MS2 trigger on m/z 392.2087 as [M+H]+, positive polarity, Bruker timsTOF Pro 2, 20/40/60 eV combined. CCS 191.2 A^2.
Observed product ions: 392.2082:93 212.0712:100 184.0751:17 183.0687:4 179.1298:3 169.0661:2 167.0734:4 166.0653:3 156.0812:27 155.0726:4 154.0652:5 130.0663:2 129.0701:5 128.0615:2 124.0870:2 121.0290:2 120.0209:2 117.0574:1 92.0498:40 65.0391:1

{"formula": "C22H25N5O2", "smiles": "CCc1nc(C2CCN(C(=O)c3cccc(OCc4cccnc4)c3)CC2)n[nH]1"}
